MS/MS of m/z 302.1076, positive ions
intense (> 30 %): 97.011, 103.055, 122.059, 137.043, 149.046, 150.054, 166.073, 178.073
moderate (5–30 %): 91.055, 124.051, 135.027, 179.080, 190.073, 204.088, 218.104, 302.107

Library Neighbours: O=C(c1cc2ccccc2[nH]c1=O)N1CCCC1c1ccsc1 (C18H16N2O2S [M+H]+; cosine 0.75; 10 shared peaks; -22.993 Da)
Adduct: [M+H]+
Formula: C14H15N5OS
Smiles: Cn1ncc2c(=O)[nH]c(N3CCCC3c3cccs3)nc21
Instrument: Bruker timsTOF Pro 2
Collision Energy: 40 eV
Ccs: 168.5
